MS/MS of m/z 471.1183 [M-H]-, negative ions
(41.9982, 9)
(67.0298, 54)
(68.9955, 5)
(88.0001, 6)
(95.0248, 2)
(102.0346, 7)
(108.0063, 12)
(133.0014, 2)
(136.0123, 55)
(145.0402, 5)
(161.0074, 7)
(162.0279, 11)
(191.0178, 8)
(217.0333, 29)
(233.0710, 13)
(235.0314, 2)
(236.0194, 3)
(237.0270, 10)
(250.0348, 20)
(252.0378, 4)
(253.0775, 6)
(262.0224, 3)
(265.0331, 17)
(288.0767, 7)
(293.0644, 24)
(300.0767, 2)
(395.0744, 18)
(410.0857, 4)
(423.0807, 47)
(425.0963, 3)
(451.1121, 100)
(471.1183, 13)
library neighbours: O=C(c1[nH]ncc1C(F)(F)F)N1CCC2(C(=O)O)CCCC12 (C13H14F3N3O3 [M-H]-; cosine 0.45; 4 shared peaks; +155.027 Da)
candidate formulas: C29H22ClFO3 (+3.0 ppm), C22H16F4N6O2 (-3.2 ppm), C21H32Cl2F2OS2 (+3.4 ppm); 196 CHNOPSFCl formulas within 5 ppm
formula: C22H16F4N6O2
neutral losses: FH (hydrogen fluoride) to 451.1121
smiles: N1(C(=O)c2cc(Cc3n[nH]c(=O)c4ccccc34)ccc2F)CCn2nc(C(F)(F)F)nc2C1
name: Fluzoparib
instrument: Orbitrap ID-X, MSn scans merged into one pseudo-MS2
collision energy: merged NCE 20/30/40/60
